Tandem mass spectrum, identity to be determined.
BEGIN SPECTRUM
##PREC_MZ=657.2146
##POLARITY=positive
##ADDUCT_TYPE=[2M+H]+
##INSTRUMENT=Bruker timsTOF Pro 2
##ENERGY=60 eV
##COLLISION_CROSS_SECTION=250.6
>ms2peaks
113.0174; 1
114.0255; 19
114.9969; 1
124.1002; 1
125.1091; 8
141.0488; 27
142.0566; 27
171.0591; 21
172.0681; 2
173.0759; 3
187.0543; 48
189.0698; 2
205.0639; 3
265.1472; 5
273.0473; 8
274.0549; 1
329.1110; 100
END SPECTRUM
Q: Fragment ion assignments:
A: 273.0473 C9H13N4O2S2+; 171.0591 C7H11N2OS+; 141.0488 C6H9N2S+; 125.1091 C7H13N2+; 114.0255 C4H6N2S+
Q: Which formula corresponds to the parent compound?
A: C13H20N4O2S2
Q: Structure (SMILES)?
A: CCCc1csc(NS(=O)(=O)c2cn(CC(C)C)cn2)n1
